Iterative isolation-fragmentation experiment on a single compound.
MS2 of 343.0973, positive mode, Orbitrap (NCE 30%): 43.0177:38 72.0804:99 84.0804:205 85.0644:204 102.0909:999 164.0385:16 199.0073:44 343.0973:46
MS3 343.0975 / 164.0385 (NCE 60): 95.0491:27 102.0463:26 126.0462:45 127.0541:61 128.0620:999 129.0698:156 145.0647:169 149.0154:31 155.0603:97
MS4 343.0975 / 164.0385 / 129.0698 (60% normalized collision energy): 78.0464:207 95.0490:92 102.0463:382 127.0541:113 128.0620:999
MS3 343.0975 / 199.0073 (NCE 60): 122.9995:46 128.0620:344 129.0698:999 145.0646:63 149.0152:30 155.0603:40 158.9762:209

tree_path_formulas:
C16H21Cl2N2O2+, minus C6H12ClN2O2 gives C10H9Cl+, minus Cl gives C10H9+
C16H21Cl2N2O2+, minus C6H12N2O2 gives C10H9Cl2+
Adduct	[M+H]+
Formula	C16H20Cl2N2O2
Smiles	CC1OCCC1NC(=O)NC1CC(c2ccc(Cl)c(Cl)c2)C1
